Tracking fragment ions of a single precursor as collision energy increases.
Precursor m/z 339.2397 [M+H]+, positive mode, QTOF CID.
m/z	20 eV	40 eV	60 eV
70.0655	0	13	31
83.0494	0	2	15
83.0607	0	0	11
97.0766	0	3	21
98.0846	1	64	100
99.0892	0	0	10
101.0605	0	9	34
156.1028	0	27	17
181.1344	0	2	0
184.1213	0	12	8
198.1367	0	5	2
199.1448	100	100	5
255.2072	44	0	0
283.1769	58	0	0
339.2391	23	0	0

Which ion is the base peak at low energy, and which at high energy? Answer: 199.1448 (C10H19N2O2+) and 98.0846 (C5H10N2+), respectively.
Q: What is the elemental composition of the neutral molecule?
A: C17H30N4O3
Q: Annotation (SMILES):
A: Cc1noc(C2CN(CCCCC(=O)OC(C)(C)C)CCN2C)n1
